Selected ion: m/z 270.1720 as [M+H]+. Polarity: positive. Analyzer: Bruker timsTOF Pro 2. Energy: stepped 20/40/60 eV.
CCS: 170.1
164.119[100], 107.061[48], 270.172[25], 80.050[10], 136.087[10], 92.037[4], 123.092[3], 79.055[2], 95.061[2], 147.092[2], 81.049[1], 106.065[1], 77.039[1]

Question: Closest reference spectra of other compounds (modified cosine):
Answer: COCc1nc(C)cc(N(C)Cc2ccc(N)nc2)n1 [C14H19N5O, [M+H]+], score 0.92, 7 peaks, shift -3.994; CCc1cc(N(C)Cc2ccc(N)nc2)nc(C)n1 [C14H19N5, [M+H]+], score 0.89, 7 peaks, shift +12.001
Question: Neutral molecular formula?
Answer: C15H19N5
Question: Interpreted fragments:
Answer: 164.119 C9H14N3+, 136.087 C7H10N3+, 107.061 C6H7N2+, 92.037 C5H4N2+, 80.050 C5H6N+
Question: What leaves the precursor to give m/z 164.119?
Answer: C6H6N2
Question: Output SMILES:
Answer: c1(N)ccc(CNc2nc(C)nc3c2CCCC3)cn1
